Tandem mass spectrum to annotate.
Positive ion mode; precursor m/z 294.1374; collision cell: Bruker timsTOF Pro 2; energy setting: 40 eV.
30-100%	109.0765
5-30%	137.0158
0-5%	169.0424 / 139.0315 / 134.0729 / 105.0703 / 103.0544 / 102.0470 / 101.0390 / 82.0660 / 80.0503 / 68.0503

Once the [M+H]+ adduct is accounted for, M = 294.1374 - 1.0073 = 293.1301 Da.
Mass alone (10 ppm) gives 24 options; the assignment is C15H20ClN3O, error +2.2 ppm, RDBE 7.
Fragment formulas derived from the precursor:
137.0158 C8H6Cl+, loss of C7H15N3O
109.0765 C6H9N2+, loss of C9H12ClNO
The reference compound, COCC(NCc1nn(C)cc1C)c1ccc(Cl)cc1, has the formula C15H20ClN3O.
Isomers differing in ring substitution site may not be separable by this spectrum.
